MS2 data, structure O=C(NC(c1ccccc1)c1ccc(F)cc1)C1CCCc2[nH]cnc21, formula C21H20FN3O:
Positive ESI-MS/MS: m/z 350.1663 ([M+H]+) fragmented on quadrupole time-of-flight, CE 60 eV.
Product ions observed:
[
- 152.062 [3%]
- 159.061 [2%]
- 165.070 [100%]
- 170.053 [12%]
- 183.061 [36%]
- 185.076 [9%]
]
Ion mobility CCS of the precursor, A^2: 191.9
